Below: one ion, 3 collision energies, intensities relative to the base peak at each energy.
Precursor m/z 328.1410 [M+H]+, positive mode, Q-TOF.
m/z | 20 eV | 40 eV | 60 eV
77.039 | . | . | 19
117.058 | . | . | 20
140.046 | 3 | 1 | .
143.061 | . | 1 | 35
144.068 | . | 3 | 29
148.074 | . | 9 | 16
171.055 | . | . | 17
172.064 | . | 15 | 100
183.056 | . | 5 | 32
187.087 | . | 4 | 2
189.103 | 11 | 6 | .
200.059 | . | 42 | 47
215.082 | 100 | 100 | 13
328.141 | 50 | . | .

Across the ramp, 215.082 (C12H11N2O2+) is the base peak at the low end and 172.064 (C8H6N5+) at the high end.
{"formula": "C16H17N5O3", "smiles": "Cc1c(C(=O)N(C)Cc2ncon2)cnn1-c1ccccc1OC"}
